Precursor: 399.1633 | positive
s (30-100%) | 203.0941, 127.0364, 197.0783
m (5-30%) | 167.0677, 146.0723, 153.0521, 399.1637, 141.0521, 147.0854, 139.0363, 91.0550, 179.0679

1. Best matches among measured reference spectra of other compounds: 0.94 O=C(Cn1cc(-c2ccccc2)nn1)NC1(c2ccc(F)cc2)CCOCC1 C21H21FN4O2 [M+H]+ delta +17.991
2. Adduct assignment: [M+H]+
3. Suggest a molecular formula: C21H20F2N4O2
4. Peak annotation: 197.0783 C11H11F2O+; 167.0677 C10H9F2+; 153.0521 C9H7F2+; 141.0521 C8H7F2+; 127.0364 C7H5F2+
5. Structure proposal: O=C(Cn1cc(-c2ccccc2)nn1)NC1(c2ccc(F)cc2F)CCOCC1
6. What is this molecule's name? N-[4-(2,4-difluorophenyl)oxan-4-yl]-2-(4-phenyl-1H-1,2,3-triazol-1-yl)acetamide
7. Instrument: Bruker timsTOF Pro 2
8. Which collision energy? stepped 20/40/60 eV
9. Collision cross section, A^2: 197.4
